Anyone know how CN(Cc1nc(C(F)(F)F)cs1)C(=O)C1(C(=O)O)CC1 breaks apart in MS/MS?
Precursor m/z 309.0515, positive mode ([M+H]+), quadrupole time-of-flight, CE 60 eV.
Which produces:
mz,intensity
95.013,10
96.006,16
106.977,9
113.023,3
122.022,41
125.975,13
133.987,60
153.994,15
165.994,100
Ion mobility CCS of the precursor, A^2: 155.5
